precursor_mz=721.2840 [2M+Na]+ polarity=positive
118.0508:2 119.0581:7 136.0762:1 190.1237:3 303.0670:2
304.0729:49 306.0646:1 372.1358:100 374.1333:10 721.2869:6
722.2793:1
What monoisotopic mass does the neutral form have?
349.1460
What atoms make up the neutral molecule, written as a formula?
C17H23N3O3S
What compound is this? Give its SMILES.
COc1ccc(N(C(C)C2CC2)S(=O)(=O)c2cn(C)c(C)n2)cc1
Instrument:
Bruker timsTOF Pro 2
Which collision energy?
20/40/60 eV combined
CCS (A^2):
256.5
